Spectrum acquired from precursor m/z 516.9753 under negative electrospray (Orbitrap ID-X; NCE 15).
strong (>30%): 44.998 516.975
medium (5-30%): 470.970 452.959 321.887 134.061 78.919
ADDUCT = [M+HCOO]-
FORMULA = C21H18Br2N2O
PRECURSOR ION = C22H19Br2N2O3-
FRAGMENTS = 470.970 C21H17Br2N2O-; 452.959 C21H15Br2N2-; 321.887 C12H6Br2N-; 134.061 C8H8NO-; 78.919 Br-
NEUTRAL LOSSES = CH2O2 (formic acid from the adduct) to 470.970
DIAGNOSTIC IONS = 78.919 = bromide
GROUPS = alcohol; aniline nitrogen; benzene ring; indole; aryl bromide
SMILES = OC(CNc1ccccc1)Cn1c2ccc(Br)cc2c2cc(Br)ccc21
NAME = P7C3
